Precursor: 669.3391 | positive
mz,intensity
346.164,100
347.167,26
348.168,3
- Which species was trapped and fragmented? [2M+Na]+
- Determine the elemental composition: C18H21N5O
- Instrument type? Bruker timsTOF Pro 2
- CE: stepped 20/40/60 eV
- Collision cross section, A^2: 277.9
